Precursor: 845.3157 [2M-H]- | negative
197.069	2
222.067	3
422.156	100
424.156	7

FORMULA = C23H25N3O3S
SMILES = c1ccc(NC(=O)c2ccc(CNS(=O)(=O)c3c(C)c(C)cc(C)c3C)cc2)cn1
INSTRUMENT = Bruker timsTOF Pro 2
COLLISION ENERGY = 20/40/60 eV combined
CCS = 285.1
